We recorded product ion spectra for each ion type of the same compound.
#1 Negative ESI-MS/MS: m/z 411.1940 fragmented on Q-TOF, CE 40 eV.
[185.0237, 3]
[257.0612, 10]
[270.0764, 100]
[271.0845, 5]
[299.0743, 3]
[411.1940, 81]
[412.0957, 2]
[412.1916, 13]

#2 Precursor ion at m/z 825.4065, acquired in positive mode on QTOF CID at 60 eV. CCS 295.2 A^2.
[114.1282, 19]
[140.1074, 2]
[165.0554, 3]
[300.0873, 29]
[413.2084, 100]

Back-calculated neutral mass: 412.2013 from 411.1940 as [M-H]-; 412.1996 from 825.4065 as [2M+H]+.
formula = C23H28N2O5
fragments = from the [M-H]- precursor, 270.0764 C15H12NO4-
smiles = CCC1CCCN(C(=O)c2cc(NC(=O)c3cc(OC)cc(OC)c3)ccc2O)C1
